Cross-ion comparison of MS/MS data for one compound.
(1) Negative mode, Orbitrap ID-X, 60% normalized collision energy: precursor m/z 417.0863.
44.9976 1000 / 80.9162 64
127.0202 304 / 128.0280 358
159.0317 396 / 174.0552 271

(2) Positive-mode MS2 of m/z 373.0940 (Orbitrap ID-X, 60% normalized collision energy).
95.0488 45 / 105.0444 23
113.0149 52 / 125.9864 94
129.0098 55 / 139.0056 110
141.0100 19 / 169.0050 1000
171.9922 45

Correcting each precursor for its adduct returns 372.0881 from 417.0863 as [M+HCOO]-, 372.0867 from 373.0940 as [M+H]+.
formula: C19H17ClN2O4
smiles: COc1cccc(-c2cc(CNC(=O)c3cc(Cl)ccc3OC)no2)c1
